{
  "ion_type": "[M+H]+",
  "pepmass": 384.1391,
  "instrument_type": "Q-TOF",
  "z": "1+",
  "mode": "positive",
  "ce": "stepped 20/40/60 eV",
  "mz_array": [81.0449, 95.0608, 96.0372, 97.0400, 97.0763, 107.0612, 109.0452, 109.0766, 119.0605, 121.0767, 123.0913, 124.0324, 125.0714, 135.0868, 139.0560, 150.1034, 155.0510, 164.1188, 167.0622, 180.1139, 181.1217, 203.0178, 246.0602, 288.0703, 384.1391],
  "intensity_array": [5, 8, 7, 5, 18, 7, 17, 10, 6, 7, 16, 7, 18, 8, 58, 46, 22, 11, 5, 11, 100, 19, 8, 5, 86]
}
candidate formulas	C17H22FN3O4S (+0.8 ppm), C22H22ClNO3 (+7.8 ppm), C13H26Cl2F3N3O2 (-9.4 ppm); 114 CHNOPSFCl formulas within 10 ppm
formula	C17H22FN3O4S
precursor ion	C17H23FN3O4S+
fragments	203.0178 C8H8FO3S+; 139.0560 C8H8FO+; 125.0714 C6H9N2O+; 109.0452 C7H6F+; 97.0763 C5H9N2+
smiles	c1c(C2CN(S(=O)(=O)c3ccc(OC)c(F)c3C)CCO2)cnn1CC
